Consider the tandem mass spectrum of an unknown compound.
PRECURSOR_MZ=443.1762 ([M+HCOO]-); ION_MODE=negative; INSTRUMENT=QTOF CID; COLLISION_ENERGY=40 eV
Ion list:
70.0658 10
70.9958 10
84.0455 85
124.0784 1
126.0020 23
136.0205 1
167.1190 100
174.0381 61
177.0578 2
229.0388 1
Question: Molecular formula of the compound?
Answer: C21H26N4O2S
Question: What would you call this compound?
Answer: 4-cyclopropanecarbonyl-N-[(4-methyl-2-phenyl-1,3-thiazol-5-yl)methyl]-1,4-diazepane-1-carboxamide
Question: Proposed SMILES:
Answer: Cc1nc(-c2ccccc2)sc1CNC(=O)N1CCCN(C(=O)C2CC2)CC1
